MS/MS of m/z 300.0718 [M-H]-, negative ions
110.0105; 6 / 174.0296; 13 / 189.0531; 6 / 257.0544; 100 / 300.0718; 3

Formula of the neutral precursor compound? C11H10F3N5O2. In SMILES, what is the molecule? COC(C(=O)Nc1nn[nH]n1)c1ccccc1C(F)(F)F. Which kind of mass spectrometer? Orbitrap ID-X. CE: 30% (normalized).
